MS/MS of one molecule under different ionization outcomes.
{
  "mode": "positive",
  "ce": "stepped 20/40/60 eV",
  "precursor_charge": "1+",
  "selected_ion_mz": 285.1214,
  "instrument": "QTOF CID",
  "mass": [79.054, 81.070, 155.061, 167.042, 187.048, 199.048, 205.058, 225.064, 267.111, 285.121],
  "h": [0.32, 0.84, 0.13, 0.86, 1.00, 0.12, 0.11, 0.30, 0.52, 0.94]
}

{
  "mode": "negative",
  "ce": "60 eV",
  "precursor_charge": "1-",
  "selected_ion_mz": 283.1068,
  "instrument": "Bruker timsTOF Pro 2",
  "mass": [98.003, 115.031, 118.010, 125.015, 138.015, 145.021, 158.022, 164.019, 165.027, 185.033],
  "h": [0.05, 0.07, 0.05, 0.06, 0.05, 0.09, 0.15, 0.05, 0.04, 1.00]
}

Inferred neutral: 284.1141 from 285.1214 as [M+H]+, 284.1141 from 283.1068 as [M-H]-
{"formula": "C14H15F3N2O", "fragments": "from the [M-H]- precursor, 185.033 C8H4F3N2-, 158.022 C7H3F3N-, 145.021 C8H2FN2-, 138.015 C7H2F2N-, 115.031 C7H3N2-", "smiles": "N#Cc1ccc(NC2CCCC(O)C2)cc1C(F)(F)F"}
